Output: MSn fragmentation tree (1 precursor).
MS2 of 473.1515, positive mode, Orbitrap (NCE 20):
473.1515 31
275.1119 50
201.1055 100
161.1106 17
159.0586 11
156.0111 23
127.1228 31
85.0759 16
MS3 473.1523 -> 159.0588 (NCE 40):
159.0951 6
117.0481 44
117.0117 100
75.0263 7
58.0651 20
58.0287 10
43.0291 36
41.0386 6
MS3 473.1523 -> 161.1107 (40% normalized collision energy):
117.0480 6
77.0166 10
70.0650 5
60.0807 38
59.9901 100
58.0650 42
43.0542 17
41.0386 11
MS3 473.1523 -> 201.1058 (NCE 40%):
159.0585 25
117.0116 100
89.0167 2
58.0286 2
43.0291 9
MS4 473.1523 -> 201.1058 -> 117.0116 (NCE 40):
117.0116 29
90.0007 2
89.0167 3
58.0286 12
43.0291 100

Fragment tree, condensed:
C19H29N4O6S2+ -(C13H18N2O5S)-> C6H11N2OS+
C19H29N4O6S2+ -(C12H12N2O6S)-> C7H17N2S+
C19H29N4O6S2+ -(C10H12N2O5S)-> C9H17N2OS+ -(C6H12)-> C3H5N2OS+
PRECURSOR_TYPE: [M+H]+. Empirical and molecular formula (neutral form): C19H28N4O6S2. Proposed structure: CC(=O)OCC1=C(C(=O)O)N2C(=O)C(NC(=O)CSC(=NC(C)C)NC(C)C)C2SC1. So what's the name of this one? Cefathiamidine.
